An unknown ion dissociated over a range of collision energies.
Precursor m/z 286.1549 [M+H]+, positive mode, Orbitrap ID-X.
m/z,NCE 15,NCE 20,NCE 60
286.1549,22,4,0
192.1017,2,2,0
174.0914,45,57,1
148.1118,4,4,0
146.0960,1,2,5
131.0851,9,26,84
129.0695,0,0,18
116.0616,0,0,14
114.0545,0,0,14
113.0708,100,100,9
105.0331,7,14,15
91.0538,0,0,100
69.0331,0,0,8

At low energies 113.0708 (C5H9N2O+) dominates the spectrum; 91.0538 (C7H7+) does so at high energies.
1. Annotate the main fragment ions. 174.0914 C11H12NO+; 131.0851 C10H11+; 129.0695 C10H9+; 116.0616 C9H8+; 113.0708 C5H9N2O+; 91.0538 C7H7+
2. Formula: C16H19N3O2
3. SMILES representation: Cc1cc(CNC(=O)N2CCCC2c2ccccc2)no1
